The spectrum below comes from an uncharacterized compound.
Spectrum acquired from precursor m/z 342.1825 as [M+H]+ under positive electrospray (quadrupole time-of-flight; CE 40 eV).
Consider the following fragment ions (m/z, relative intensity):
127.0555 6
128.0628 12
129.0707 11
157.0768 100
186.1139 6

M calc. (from [M+H]+): 342.1825 - 1.0073 = 341.1752 Da
40 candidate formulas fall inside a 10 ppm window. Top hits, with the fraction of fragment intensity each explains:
C12H23N9OS +1.7 ppm, 100%
C19H23N3O3 +3.8 ppm, 100%
C17H25F2N3S +4.4 ppm, 100%
C9H21F2N9O3 +4.9 ppm, 100%
Tie-break: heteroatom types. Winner C19H23N3O3 (+3.8 ppm, RDBE 10); runner-up C12H23N9OS needs more element kinds.
Taking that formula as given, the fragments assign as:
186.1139 C9H16NO3+, loss of C10H8N2
157.0768 C10H9N2+, loss of C9H15NO3
Substructures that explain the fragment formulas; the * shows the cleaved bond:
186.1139 *N1CC(CC(=O)O)OCC12CCC2
157.0768 *Cc1cc(-c2ccccc2)n[nH]1
Taken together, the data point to O=C(O)CC1CN(Cc2cc(-c3ccccc3)n[nH]2)C2(CCC2)CO1 (C19H23N3O3).
